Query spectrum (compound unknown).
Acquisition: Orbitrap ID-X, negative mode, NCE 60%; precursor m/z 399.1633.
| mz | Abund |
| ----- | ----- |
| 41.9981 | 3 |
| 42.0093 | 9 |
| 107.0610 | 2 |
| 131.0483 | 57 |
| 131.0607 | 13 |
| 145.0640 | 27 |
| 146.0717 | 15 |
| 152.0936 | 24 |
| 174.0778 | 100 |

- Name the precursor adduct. [M+HCOO]-
- If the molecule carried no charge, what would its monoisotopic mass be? 354.1665
- Can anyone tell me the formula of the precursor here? C16H19N10O3-
- Which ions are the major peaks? 174.0778 C8H8N5-, 152.0936 C6H10N5-, 131.0607 C8H7N2-, 41.9981 CNO-
- Which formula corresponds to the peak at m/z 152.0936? C6H10N5-
- m/z 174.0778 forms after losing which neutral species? C8H11N5O3
- Class-specific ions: 41.9981 = cyanate
- Formula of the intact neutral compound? C15H18N10O
- In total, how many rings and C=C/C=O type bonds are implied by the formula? 12
- Groups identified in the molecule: urea; benzene ring
- Predicted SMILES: Cc1nnnn1-c1cccc(NC(=O)NC2CCc3nnnn3CC2)c1
